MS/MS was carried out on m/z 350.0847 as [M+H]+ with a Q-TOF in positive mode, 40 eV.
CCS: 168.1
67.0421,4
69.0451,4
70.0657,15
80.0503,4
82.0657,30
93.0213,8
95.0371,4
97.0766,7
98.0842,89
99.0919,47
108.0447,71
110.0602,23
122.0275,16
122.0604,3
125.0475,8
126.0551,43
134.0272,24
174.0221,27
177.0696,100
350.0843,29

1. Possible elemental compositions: C20H13ClFN3 (-2.2 ppm), C12H19N3O5S2 (+2.3 ppm), C9H17F2N3O7S (+5.4 ppm), C18H14F3NOS (+7.5 ppm), C9H21ClN3O7P (-9.0 ppm); 100 CHNOPSFCl formulas within 10 ppm
2. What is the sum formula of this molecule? C12H19N3O5S2
3. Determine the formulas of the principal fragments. 177.0696 C6H13N2O2S+; 108.0447 C6H6NO+; 98.0842 C5H10N2+
4. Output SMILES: COc1cncc(S(=O)(=O)N2CCCN(S(C)(=O)=O)CC2)c1
